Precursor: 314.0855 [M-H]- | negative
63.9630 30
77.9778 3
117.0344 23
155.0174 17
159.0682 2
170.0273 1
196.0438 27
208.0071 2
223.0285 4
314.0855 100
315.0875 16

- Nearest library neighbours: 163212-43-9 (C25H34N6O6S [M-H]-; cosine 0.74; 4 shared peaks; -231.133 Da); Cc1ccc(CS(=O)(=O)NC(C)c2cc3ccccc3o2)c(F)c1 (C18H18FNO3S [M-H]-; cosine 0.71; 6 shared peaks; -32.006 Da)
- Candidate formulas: C17H17NO3S (-0.4 ppm), C12H24Cl2NO2P (+1.9 ppm), C14H15F2NO5 (+3.0 ppm); 49 CHNOPSFCl formulas within 10 ppm
- Which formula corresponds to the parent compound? C17H17NO3S
- Candidate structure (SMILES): CC(NS(=O)(=O)Cc1ccccc1)c1cc2ccccc2o1
- Which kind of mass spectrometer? Bruker timsTOF Pro 2
- Collision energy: 20/40/60 eV combined
- CCS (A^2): 174.3
